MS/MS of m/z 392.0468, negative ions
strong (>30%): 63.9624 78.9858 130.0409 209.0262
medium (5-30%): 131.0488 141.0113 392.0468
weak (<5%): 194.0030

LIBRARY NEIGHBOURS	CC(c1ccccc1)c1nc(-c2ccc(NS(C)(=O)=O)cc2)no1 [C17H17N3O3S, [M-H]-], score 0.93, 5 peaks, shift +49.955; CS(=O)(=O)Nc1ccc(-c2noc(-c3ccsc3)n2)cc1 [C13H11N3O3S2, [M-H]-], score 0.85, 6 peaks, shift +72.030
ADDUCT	[M-H]-
FORMULA	C17H16ClN3O4S
PRECURSOR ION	C17H15ClN3O4S-
FRAGMENTS	209.0262 C8H7N3O2S-; 131.0488 C7H5N3-; 130.0409 C7H4N3-; 78.9858 CH3O2S-; 63.9624 O2S-
NAME	N-(4-{5-[(4-chloro-2-methylphenoxy)methyl]-1,2,4-oxadiazol-3-yl}phenyl)methanesulfonamide
SMILES	n1c(-c2ccc(NS(C)(=O)=O)cc2)noc1COc1ccc(Cl)cc1C
INSTRUMENT	Orbitrap ID-X, MSn scans merged into one pseudo-MS2
COLLISION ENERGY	stepped or merged NCE 20/40/45/60
